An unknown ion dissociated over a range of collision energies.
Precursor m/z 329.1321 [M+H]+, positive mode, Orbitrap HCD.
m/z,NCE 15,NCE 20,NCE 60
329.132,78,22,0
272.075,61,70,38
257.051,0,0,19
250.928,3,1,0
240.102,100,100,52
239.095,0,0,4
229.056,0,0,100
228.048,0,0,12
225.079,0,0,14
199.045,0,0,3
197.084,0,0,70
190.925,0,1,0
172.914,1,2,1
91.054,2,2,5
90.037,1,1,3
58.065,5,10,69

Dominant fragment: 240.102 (C15H14NO2+) at low energy, 229.056 (C13H11NOS+) at high energy.
What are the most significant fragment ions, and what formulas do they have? 272.075 C15H14NO2S+; 257.051 C14H11NO2S+; 240.102 C15H14NO2+; 229.056 C13H11NOS+; 228.048 C13H10NOS+; 225.079 C14H11NO2+; 197.084 C13H11NO+; 58.065 C3H8N+. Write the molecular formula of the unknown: C18H20N2O2S. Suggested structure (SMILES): COc1ccc2nc3ccc(OC)cc3c(SCCCN)c2c1.
